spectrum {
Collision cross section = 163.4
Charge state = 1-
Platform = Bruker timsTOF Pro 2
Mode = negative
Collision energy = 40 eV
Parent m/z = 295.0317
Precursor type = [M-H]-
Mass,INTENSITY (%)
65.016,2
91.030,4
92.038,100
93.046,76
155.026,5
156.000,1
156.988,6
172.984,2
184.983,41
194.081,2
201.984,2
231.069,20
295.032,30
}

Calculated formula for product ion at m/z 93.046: C5H5N2-. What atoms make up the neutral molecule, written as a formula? C13H13ClN2O2S. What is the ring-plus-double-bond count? 8. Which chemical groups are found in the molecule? aniline nitrogen, sulfonamide, benzene ring, pyridine, aryl chloride. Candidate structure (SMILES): Cc1cc(S(=O)(=O)Nc2ccncc2)c(C)cc1Cl.
